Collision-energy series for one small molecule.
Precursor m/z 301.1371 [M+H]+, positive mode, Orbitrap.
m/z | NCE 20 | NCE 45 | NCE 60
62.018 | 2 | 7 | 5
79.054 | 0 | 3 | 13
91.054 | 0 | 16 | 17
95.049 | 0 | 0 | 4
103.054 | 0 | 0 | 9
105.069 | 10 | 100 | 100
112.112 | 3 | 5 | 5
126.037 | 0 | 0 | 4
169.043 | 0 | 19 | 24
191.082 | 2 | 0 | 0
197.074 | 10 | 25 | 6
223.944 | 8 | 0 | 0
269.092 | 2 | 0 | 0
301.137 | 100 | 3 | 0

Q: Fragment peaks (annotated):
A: 79.054 C6H7+
Q: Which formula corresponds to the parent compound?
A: C17H20N2OS
Q: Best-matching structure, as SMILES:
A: Cc1nc(-c2ccc(C(=O)NC3CCCCC3)cc2)cs1
